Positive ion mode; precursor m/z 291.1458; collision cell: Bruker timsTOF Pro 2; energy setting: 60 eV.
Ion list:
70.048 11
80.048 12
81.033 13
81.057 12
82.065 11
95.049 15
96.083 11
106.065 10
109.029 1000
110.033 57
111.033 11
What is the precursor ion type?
[M+H]+
Possible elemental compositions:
C14H18N4O3 (+2.2 ppm), C12H20F2N4S (+2.9 ppm), C9H19ClN8O (+5.1 ppm), C8H20F2N4O5 (-5.7 ppm); 18 CHNOPSFCl formulas within 10 ppm
Which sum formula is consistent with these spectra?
C14H18N4O3
Determine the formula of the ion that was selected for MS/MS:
C14H19N4O3+
Identify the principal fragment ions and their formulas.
109.029 C6H5O2+
Structure, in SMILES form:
Cc1ccc(C(=O)N2CCCC(O)(Cn3ccnn3)C2)o1
